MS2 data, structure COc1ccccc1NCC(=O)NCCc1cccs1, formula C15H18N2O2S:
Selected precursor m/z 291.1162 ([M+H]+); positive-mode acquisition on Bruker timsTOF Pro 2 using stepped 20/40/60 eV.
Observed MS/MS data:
strong (>30%): 120.0451 121.0528 136.0764
medium (5-30%): 291.1172
weak (<5%): 77.0391 93.0578 106.0655 108.0463 111.0269
